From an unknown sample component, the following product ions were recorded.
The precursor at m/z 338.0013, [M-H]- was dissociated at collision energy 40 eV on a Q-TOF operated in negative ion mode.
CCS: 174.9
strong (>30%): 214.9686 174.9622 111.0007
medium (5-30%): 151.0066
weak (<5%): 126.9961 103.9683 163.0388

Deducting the [M-H]- adduct from the precursor gives 338.0013 + 1.0073 = 339.0086 Da.
formula_candidates=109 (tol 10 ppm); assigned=C13H10ClN3O4S; error=+1.5 ppm; rdbe=10
Explained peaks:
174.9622 C6H4ClO2S-, loss of C7H5N3O2
111.0007 C6H4Cl-, loss of C7H5N3O4S
Candidate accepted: c1cc(S(=O)(=O)Nc2nnc(-c3ccoc3C)o2)ccc1Cl, C13H10ClN3O4S.
